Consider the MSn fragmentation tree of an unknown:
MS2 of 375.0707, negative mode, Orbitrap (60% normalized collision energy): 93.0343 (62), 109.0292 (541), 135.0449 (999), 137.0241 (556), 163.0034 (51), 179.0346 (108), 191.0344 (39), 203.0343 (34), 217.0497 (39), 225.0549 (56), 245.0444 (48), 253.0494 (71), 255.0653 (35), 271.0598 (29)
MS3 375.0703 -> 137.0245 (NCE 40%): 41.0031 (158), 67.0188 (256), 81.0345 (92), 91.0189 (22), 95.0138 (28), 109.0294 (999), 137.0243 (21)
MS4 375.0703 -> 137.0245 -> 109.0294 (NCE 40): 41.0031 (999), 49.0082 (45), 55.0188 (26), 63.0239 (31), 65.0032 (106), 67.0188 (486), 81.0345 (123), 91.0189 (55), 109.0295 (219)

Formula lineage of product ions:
C18H15O9- -(C11H10O6)-> C7H5O3- -(CO)-> C6H5O2-
Adduct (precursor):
[M-H]-
Provide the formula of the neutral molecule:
C18H16O9
Which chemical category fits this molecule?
Phenylpropanoids and polyketides > Depsides and depsidones
Can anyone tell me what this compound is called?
3,9,10-Trihydroxy-4-(methoxymethyl)-1,7-dimethyl-6-oxobenzo)b()1,4(benzodioxepine-2-carboxylic acid
Identify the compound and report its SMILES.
COCc1c(O)c(C(=O)O)c(C)c2c1OC(=O)c1c(C)cc(O)c(O)c1O2
